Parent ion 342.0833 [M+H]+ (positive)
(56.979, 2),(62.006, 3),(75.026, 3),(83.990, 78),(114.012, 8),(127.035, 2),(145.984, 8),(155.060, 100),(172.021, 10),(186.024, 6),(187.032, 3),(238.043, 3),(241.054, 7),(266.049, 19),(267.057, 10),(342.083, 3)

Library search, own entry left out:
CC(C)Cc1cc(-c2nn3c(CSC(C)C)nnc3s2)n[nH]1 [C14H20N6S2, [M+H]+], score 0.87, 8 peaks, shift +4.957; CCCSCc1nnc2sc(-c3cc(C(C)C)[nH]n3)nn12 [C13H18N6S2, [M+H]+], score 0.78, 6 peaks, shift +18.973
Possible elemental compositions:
C13H19ClF2NO3P (+0.3 ppm), C10H17ClF5N3S (+2.5 ppm), C16H15N5S2 (-2.5 ppm), C10H14F3N5O3S (-2.7 ppm); 45 CHNOPSFCl formulas within 5 ppm
Molecular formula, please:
C16H15N5S2
Q: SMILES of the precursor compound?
CC(C)SCc1nnc2sc(-c3cccc4cccnc34)nn12
Which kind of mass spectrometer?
Orbitrap ID-X
Collision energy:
NCE 45
